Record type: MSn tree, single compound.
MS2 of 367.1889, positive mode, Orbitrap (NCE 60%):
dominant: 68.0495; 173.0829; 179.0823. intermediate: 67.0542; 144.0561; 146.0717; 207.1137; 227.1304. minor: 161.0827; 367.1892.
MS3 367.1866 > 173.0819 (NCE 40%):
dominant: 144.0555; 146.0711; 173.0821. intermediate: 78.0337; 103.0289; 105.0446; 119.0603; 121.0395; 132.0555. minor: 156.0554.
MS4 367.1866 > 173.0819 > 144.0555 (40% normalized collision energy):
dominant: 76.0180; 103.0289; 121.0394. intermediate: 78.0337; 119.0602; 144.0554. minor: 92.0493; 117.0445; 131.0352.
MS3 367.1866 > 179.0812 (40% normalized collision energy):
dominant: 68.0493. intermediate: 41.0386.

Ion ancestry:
C19H23N6O2+ -(C10H14N2O2)-> C9H9N4+ -(CH3N)-> C8H6N3+
C19H23N6O2+ -(C10H12N4)-> C9H11N2O2+
1. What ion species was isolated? [M+H]+
2. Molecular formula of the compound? C19H22N6O2
3. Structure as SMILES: Cc1nc(N2CCC(N3CC(=O)N(C4CC4)C3=O)CC2)c2ccncc2n1
